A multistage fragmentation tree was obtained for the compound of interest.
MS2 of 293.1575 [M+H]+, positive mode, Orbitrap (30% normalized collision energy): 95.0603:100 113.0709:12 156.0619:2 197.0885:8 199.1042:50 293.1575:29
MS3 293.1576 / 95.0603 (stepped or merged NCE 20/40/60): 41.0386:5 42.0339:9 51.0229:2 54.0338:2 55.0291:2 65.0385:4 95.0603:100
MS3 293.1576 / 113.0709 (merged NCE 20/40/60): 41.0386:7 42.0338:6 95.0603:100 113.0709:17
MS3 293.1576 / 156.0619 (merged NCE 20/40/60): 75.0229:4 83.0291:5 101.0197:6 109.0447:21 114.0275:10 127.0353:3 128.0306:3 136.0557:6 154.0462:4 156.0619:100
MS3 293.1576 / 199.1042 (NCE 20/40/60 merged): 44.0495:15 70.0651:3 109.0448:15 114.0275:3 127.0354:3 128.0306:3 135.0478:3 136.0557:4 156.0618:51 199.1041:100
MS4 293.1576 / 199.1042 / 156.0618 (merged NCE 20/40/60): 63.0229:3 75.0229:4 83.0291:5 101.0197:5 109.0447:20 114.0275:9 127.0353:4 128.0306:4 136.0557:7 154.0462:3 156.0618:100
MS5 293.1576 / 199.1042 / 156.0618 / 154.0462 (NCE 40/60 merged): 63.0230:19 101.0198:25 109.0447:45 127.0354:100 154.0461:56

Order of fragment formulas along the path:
C15H19F2N4+, minus C10H12F2N2 gives C5H7N2+
C15H19F2N4+, minus C7H11N3 gives C8H8F2N+
C15H19F2N4+, minus C5H6N2 gives C10H13F2N2+, minus C2H5N gives C8H8F2N+, minus H2 gives C8H6F2N+
FORMULA	C15H18F2N4
SMILES	Cc1cc(CN2CCN(c3cccc(F)c3F)CC2)n[nH]1
